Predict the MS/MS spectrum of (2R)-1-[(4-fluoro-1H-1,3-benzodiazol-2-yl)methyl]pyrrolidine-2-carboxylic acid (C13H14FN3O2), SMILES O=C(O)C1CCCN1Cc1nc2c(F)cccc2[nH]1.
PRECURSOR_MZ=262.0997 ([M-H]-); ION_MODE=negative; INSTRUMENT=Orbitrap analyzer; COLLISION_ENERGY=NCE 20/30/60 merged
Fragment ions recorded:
++ [5-30%]:
114.0558 [C5H8NO2-] 135.0360 [C7H4FN2-] 149.0517 [C8H6FN2-] 180.0336 218.1094 [C12H13FN3-]
+++ [>30%]:
148.0438 [C8H5FN2-] 190.0782 [C10H9FN3-] 262.0988 [C13H13FN3O2-]
